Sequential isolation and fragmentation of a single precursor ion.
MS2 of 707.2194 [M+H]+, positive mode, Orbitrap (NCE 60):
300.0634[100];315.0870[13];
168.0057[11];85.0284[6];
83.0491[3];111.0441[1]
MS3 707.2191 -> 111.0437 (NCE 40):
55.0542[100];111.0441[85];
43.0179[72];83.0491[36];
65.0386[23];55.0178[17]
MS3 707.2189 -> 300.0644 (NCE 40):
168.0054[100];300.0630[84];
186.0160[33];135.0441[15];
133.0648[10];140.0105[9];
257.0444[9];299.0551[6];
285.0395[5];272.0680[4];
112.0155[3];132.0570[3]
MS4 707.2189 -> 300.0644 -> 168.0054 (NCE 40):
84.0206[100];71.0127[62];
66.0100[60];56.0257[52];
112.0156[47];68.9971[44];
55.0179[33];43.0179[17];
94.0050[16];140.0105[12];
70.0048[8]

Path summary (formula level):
C33H39O17+ -(C27H32O15)-> C6H7O2+
C33H39O17+ -(C17H27O11)-> C16H12O6+ -(C9H8O)-> C7H4O5+
Q: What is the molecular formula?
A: C33H38O17
Q: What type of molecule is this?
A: Flavonoid glycosides
Q: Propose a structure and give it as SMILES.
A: COc1ccc(-c2cc(=O)c3c(O)c(OC)c(OC4OC(COC5OC(C)C(O)C(OC(C)=O)C5OC(C)=O)C(O)C(O)C4O)cc3o2)cc1
Q: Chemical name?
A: Isolinariinn C
